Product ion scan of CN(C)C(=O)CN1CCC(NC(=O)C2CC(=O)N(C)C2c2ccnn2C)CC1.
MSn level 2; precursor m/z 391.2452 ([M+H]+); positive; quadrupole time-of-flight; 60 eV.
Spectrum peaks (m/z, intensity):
strong (>30%): 124.0847 121.0762 [C7H9N2+] 109.0400 [C5H5N2O+]
medium (5-30%): 244.1085 [C13H14N3O2+] 216.1135 [C12H14N3O+] 149.0712 [C8H9N2O+] 147.0556 [C8H7N2O+] 139.0871 [C7H11N2O+] 119.0607 [C7H7N2+] 96.0810 [C6H10N+] 83.0606 [C4H7N2+] 70.0654 [C4H8N+]
